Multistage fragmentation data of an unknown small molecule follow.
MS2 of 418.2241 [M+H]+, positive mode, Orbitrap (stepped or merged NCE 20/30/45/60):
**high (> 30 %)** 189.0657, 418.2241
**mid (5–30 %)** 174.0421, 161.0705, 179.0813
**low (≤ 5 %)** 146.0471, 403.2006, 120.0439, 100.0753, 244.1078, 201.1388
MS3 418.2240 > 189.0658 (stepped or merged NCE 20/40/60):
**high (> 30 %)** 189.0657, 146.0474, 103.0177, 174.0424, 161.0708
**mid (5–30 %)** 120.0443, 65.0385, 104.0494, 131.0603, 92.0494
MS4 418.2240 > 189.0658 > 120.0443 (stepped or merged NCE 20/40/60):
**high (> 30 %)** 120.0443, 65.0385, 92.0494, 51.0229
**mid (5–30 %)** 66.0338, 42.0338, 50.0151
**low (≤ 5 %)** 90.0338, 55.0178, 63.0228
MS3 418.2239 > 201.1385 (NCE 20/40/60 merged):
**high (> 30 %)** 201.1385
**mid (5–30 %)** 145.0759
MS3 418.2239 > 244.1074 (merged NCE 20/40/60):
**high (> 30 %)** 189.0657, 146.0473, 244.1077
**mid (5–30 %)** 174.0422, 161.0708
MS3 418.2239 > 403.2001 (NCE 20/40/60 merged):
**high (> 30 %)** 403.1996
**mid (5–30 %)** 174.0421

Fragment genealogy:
C24H28N5O2+ -(C14H19N3)-> C10H9N2O2+
C24H28N5O2+ -(C11H11N3O2)-> C13H17N2+
C24H28N5O2+ -(C11H14N2)-> C13H14N3O2+
C24H28N5O2+ -(CH3)-> C23H25N5O2+
Question: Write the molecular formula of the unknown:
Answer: C24H27N5O2
Question: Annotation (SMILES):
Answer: c1cc(C(=O)N2CC(n3c(C(C)(C)C)nc4ccccc43)C2)cc2nn(C)c(OC)c12
